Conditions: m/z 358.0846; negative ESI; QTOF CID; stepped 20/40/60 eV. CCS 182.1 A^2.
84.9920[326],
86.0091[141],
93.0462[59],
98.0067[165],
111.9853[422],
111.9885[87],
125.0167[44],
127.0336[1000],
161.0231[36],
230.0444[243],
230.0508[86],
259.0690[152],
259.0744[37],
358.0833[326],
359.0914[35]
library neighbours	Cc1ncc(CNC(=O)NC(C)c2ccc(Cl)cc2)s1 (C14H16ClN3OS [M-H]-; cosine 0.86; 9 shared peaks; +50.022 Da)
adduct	[M-H]-
formula	C15H16F3N3O2S
precursor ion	C15H15F3N3O2S-
fragments	161.0231 C7H4F3O-; 127.0336 C5H7N2S-; 98.0067 C4H4NS-
smiles	Cc1ncc(CNC(=O)NC(C)c2ccc(OC(F)(F)F)cc2)s1
